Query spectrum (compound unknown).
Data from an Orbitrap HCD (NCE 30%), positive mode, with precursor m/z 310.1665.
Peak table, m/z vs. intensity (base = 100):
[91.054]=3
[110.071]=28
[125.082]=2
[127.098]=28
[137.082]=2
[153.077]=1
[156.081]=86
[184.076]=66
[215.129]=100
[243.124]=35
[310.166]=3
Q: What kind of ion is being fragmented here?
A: [M+H]+
Q: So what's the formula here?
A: C17H19N5O
Q: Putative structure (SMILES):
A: Cn1cnc(CCNC(=O)C(c2ccccc2)n2cccc2)n1
